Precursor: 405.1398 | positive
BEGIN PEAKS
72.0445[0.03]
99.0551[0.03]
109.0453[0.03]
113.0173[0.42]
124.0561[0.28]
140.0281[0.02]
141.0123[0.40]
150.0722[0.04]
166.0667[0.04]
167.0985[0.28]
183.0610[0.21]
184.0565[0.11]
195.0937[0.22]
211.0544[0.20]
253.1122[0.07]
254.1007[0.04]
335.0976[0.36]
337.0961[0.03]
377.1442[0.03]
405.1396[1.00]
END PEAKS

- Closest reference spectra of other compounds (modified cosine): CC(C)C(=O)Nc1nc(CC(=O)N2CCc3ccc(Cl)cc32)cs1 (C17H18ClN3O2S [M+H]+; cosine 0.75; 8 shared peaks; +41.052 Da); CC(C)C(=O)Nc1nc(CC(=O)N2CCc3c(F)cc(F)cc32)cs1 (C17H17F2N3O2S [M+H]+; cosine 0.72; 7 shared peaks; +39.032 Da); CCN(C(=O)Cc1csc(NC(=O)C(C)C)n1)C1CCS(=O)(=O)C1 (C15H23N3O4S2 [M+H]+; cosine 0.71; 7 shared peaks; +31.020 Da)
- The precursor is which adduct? [M+H]+
- Candidate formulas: C19H21FN4O3S (+1.7 ppm), C12H23F6N2O4P (+6.3 ppm), C13H22Cl2N10O (-7.4 ppm), C17H21N6O4P (-9.1 ppm); 166 CHNOPSFCl formulas within 10 ppm
- Identify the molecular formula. C19H21FN4O3S
- What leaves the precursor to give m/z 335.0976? C4H6O
- Annotation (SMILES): CC(C)C(=O)Nc1nc(CC(=O)N2CCNC(=O)C2c2ccccc2F)cs1
- MS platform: Bruker timsTOF Pro 2
- Energy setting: 20/40/60 eV combined
- CCS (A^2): 200.2
